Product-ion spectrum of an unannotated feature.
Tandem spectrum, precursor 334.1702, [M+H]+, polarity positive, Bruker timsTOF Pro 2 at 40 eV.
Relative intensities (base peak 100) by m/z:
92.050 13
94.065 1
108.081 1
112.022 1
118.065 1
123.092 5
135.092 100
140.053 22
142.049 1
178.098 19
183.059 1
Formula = C16H23N5OS
Groups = aniline nitrogen, urea, pyridine, thiazole
Smiles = CCC(NC(=O)NCc1cccnc1N(C)C)c1nc(C)cs1
